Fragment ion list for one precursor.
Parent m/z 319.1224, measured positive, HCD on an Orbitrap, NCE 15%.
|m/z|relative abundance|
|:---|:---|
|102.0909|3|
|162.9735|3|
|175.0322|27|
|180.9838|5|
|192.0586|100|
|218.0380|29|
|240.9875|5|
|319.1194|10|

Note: [M+H]+ assumed; M = 319.1224 - 1.0073 = 318.1151 Da.
Mass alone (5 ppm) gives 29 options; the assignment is C15H18N4O2S, error +0.2 ppm, RDBE 9.
Annotated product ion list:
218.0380 C10H8N3OS+, loss of C5H11NO
192.0586 C9H10N3S+, loss of C6H9NO2
175.0322 C9H7N2S+, loss of C6H12N2O2
102.0909 C5H12NO+, loss of C10H7N3OS
Parts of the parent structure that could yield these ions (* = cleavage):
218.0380 *C(=O)NCc1nccnc1-c1cccs1
192.0586 *NCc1nccnc1-c1cccs1
175.0322 *Cc1nccnc1-c1cccs1
102.0909 *NC1CCOCC1
Taken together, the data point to C1CC(NC(=O)NCc2nccnc2-c2cccs2)CCO1 (C15H18N4O2S).
